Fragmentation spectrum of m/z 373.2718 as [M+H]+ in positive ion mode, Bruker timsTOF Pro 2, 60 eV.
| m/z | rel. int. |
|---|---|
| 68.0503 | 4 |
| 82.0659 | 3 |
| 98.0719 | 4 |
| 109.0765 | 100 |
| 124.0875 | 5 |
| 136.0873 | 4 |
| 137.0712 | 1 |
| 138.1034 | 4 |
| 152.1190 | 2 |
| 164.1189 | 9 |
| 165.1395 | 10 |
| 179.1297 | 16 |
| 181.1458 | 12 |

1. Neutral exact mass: 372.2638
2. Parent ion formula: C20H33N6O+
3. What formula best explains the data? C20H32N6O
4. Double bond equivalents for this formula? 8
5. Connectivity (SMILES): CCc1nc(C2CCN(C(=O)Cc3c(C)nn(CC(C)C)c3C)CC2)n[nH]1
